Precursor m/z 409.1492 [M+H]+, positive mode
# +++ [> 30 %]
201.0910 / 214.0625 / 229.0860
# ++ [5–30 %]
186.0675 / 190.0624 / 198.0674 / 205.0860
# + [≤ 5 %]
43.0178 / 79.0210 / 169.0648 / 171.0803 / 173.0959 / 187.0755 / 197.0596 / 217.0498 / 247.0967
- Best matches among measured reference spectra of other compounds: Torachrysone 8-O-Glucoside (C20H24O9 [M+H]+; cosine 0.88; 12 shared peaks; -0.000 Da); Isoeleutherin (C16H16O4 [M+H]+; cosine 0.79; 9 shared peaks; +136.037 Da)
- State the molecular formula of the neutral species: C20H24O9
- Major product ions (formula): 229.0860 C14H13O3+, 214.0625 C13H10O3+, 205.0860 C12H13O3+, 201.0910 C13H13O2+, 198.0674 C13H10O2+
- What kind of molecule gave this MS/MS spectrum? Organic oxygen compounds / Organooxygen compounds
- What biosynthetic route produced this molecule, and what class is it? Polyketides / Naphthalenes
- SMILES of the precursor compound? COc1cc(OC2OC(CO)C(O)C(O)C2O)cc2cc(C)c(C(C)=O)c(O)c12
- Name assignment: Tinnevellin glucoside
- Which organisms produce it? Senna alexandrina
- Instrument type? Orbitrap ID-X
- Energy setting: NCE 60
